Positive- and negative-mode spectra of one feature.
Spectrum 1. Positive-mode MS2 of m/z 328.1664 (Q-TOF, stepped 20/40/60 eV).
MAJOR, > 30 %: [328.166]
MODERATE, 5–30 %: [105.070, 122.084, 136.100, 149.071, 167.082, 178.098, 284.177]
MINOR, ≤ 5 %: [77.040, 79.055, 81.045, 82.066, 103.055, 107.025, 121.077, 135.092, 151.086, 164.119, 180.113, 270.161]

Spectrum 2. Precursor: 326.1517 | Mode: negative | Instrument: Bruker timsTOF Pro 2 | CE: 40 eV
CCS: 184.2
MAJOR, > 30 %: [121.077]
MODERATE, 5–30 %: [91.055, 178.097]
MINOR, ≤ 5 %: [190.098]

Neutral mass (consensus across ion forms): 327.1591 from 328.1664 as [M+H]+; 327.1590 from 326.1517 as [M-H]-
FORMULA	C18H21N3O3
FRAGMENTS	from the [M-H]- precursor, 178.097 C9H12N3O-, 121.077 C7H9N2-, 91.055 C7H7-
SMILES	O=C(O)CN(CCc1ccccc1)C(=O)c1cnc2n1CCCC2
